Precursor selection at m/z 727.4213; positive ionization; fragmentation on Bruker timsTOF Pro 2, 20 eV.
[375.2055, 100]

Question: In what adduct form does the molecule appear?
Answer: [2M+Na]+
Question: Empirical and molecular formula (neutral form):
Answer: C22H28N2O2
Question: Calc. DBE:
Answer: 10
